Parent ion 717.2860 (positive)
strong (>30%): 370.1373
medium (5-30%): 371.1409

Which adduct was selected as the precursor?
[2M+Na]+
Formula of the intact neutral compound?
C17H21N3O5
Determine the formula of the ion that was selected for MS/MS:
C34H42N6NaO10+
Which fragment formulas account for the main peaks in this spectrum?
370.1373 C17H21N3NaO5+
Which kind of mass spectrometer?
Bruker timsTOF Pro 2
CE:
60 eV
CCS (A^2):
245.8
